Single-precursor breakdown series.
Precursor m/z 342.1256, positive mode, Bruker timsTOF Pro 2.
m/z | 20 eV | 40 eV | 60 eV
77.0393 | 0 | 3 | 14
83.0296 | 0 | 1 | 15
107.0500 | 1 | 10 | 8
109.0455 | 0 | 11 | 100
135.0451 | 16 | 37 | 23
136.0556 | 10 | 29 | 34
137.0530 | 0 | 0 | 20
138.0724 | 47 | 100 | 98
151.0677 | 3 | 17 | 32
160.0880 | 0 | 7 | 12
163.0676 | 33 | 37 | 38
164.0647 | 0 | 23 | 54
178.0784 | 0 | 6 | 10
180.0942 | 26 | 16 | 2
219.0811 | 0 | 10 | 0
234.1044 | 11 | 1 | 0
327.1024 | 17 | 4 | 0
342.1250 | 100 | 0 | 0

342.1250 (C18H17FN3O3+) is most intense at low collision energy but is overtaken by 109.0455 (C7H6F+) at high collision energy.
Q: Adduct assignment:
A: [M+H]+
Q: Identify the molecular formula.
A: C18H16FN3O3
Q: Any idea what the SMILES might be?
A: Cc1cc(F)cc(NCc2noc(C3COc4ccccc4O3)n2)c1
